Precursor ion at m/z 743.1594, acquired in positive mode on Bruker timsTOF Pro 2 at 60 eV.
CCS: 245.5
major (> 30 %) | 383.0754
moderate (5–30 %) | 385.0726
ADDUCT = [2M+Na]+
FORMULA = C16H16ClF3N2O2
